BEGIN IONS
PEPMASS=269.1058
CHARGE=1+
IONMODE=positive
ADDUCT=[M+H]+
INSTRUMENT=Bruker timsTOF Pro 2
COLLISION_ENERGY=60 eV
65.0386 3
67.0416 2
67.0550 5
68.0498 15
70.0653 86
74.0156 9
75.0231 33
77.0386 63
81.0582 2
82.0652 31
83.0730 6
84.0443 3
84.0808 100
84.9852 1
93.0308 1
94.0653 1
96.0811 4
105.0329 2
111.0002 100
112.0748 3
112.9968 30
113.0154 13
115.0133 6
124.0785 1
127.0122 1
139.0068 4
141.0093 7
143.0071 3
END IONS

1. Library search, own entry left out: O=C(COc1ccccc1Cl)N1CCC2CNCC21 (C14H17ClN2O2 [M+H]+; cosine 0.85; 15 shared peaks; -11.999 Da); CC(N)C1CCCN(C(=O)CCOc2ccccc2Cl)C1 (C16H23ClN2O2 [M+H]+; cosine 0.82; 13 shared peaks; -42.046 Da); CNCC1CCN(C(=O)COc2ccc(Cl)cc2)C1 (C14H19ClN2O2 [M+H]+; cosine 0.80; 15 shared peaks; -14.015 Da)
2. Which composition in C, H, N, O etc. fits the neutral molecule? C13H17ClN2O2
3. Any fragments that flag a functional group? 77.0386 = phenyl; 70.0653 = pyrrolinium (proline/pyrrolidine immonium)
4. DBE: 6
5. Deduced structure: O(CC(=O)N1CCCC1CN)c1ccccc1Cl
6. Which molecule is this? 1-[2-(aminomethyl)pyrrolidin-1-yl]-2-(2-chlorophenoxy)ethan-1-one
